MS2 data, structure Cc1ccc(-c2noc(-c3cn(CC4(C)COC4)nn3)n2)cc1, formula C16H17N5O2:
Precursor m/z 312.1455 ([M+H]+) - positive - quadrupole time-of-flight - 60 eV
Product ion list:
77.039   92 [C6H5+]
91.055   1000 [C7H7+]
94.066   118
96.019   82
106.066   137
118.066   115
131.061   117 [C8H7N2+]
170.073   167
Ion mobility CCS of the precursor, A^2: 256.0
